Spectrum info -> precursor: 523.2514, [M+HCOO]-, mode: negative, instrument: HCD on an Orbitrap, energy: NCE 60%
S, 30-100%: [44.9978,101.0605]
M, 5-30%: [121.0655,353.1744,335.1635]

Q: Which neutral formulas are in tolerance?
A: C27H36F2O5 (+0.2 ppm), C24H43ClO5S (+2.6 ppm), C15H40ClFN10S2 (-4.1 ppm); 83 CHNOPSFCl formulas within 5 ppm
Q: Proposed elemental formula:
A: C27H36F2O5
Q: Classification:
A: Steroids and steroid derivatives / Pregnane steroids
Q: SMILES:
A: CCCCC(=O)OCC(=O)C1C(C)CC2C3CC(F)C4=CC(=O)C=CC4(C)C3(F)C(O)CC21C
Q: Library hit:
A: diflucortolone valerate
